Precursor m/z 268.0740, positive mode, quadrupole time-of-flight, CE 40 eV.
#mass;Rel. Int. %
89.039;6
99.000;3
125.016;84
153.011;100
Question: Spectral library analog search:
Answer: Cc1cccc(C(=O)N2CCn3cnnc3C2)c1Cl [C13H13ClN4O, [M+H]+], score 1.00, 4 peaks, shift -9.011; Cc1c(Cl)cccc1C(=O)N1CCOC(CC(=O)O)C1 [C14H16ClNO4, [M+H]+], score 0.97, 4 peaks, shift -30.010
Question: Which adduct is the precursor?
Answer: [M+H]+
Question: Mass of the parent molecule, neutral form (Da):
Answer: 267.0662
Question: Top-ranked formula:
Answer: C13H14ClNO3
Question: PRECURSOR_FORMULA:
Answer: C13H15ClNO3+
Question: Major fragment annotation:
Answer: 153.011 C8H6ClO+; 125.016 C7H6Cl+; 89.039 C7H5+
Question: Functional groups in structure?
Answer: carboxylic acid, amide, benzene ring, pyrrolidine, aryl chloride
Question: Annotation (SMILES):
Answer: Cc1cc(Cl)ccc1C(=O)N1CCC(C(=O)O)C1
Question: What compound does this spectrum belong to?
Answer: 1-(4-chloro-2-methylbenzoyl)pyrrolidine-3-carboxylic acid
